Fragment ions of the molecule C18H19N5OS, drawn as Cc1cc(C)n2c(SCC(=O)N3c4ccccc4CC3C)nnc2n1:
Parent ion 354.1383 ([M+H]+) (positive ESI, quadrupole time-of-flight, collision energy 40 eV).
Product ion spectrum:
mass=108.0686, height=24
mass=134.0721, height=3
mass=134.0972, height=2
mass=146.0974, height=3
mass=149.0830, height=4
mass=166.0444, height=6
mass=193.0552, height=100
mass=195.0508, height=5
mass=221.0501, height=14
